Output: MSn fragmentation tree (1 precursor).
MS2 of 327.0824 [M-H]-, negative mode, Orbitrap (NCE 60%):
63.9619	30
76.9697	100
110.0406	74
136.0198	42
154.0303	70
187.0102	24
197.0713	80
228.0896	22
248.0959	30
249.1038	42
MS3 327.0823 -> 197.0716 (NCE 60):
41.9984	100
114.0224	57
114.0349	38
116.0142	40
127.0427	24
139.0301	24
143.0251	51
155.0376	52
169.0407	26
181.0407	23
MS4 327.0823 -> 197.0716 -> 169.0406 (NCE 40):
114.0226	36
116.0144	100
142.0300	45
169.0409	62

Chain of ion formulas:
C14H16FN2O4S- -(C2H7FO3S)-> C12H9N2O- -(C2H4)-> C10H5N2O-
- Composition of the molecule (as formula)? C14H17FN2O4S
- Tentative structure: CS(=O)(=O)Nc1cc(C(=O)N2CCOCC23CC3)ccc1F
- Proposed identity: N-(2-fluoro-5-{7-oxa-4-azaspiro[2.5]octane-4-carbonyl}phenyl)methanesulfonamide
